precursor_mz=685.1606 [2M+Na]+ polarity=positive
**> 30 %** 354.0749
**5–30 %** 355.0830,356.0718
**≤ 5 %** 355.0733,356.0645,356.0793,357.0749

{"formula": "C14H19Cl2N3O2", "instrument": "Bruker timsTOF Pro 2", "collision_energy": "20 eV", "ccs": "240.9"}
